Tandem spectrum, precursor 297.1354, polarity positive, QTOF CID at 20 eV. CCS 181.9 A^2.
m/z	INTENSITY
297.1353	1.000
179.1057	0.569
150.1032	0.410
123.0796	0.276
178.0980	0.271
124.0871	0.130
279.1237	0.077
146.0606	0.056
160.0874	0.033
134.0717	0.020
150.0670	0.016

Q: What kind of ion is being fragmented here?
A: [M+H]+
Q: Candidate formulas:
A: C16H16N4O2 (+2.7 ppm), C11H17ClN8 (+5.6 ppm), C11H16F4N4O (+7.1 ppm), C11H14F2N8 (-9.5 ppm); 29 CHNOPSFCl formulas within 10 ppm
Q: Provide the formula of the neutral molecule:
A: C16H16N4O2
Q: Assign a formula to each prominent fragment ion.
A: 279.1237 C16H15N4O+, 178.0980 C9H12N3O+, 160.0874 C9H10N3+, 150.1032 C8H12N3+, 146.0606 C9H8NO+, 124.0871 C6H10N3+, 123.0796 C8H11O+
Q: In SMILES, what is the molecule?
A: CC(Oc1ccc(C#N)cc1)C(=O)Nc1cc(C2CC2)n[nH]1
